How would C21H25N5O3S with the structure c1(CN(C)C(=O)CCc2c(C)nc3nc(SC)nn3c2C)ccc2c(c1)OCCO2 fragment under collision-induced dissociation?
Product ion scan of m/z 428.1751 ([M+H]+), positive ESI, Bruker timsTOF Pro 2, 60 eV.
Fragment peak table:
149.060 100% "C9H9O2+"
207.071 37% "C9H11N4S+"
161.082 22% "C8H9N4+"
175.099 17% "C9H11N4+"
249.082 13% "C11H13N4OS+"
123.045 12% "C7H7O2+"
121.065 10% "C8H9O+"
221.086 10% "C10H13N4S+"
160.076 9% "C10H10NO+"
203.094 8% "C10H11N4O+"
77.039 6% "C6H5+"
202.085 5% "C12H12NO2+"
105.034 5% "C7H5O+"
174.090 4% "C11H12NO+"
91.055 4% "C7H7+"
93.070 3% "C7H9+"
CCS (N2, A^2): 189.2
